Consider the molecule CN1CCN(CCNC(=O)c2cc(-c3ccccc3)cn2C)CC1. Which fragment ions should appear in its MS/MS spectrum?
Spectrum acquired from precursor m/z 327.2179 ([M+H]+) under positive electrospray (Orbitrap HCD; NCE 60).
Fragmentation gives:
above 30% of base peak	184.0756 [C12H10NO+] / 227.1180 [C14H15N2O+]
5-30%	156.0806 [C11H10N+] / 183.0917 [C12H11N2+]
below 5%	70.0650 [C4H8N+] / 113.0708 [C5H9N2O+] / 129.0697 / 170.1288 [C8H16N3O+]
